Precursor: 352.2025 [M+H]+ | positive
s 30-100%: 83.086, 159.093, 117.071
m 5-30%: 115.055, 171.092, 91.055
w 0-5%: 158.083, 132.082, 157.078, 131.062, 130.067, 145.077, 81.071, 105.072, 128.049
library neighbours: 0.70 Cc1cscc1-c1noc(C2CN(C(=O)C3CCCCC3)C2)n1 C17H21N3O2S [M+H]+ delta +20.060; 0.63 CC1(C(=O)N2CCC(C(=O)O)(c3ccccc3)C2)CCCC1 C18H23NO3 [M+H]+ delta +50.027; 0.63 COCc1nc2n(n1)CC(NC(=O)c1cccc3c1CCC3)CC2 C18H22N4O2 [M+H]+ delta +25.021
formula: C21H25N3O2
precursor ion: C21H26N3O2+
diagnostic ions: 91.055 = benzyl/tropylium
smiles: O=C(C1CCCCC1)N1CC(c2nc(-c3ccc4c(c3)CCC4)no2)C1
instrument: Bruker timsTOF Pro 2
collision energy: 60 eV
ccs: 199.0
